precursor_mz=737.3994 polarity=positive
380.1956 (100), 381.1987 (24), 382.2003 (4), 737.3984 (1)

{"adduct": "[2M+Na]+", "formula": "C20H27N3O3", "fragments": "380.1956 C20H27N3NaO3+", "instrument": "Bruker timsTOF Pro 2", "collision_energy": "stepped 20/40/60 eV", "ccs": "281.3"}
